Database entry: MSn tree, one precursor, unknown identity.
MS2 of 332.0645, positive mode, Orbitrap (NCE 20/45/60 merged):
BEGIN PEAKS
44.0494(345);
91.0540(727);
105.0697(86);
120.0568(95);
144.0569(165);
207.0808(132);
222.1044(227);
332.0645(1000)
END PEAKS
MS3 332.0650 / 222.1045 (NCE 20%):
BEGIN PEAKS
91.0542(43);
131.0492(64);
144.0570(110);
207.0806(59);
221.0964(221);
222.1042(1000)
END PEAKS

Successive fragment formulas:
C17H19BrNO+, minus CH5BrN gives C16H14O+
{"adduct": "[M+H]+", "formula": "C17H18BrNO", "smiles": "CN1CCc2cc(Br)c(O)cc2C(c2ccccc2)C1"}
